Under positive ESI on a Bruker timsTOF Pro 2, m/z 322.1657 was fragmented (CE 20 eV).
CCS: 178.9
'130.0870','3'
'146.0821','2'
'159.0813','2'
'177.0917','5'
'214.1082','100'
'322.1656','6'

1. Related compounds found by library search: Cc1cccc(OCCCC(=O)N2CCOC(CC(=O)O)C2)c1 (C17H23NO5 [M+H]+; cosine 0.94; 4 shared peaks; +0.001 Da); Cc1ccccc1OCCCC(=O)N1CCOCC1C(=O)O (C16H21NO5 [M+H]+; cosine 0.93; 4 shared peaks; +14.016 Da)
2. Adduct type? [M+H]+
3. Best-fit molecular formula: C17H23NO5
4. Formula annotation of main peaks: 214.1082 C10H16NO4+, 177.0917 C11H13O2+
5. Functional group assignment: carboxylic acid, amide, benzene ring, morpholine
6. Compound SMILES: Cc1ccccc1OCCCC(=O)N1CCOC(CC(=O)O)C1
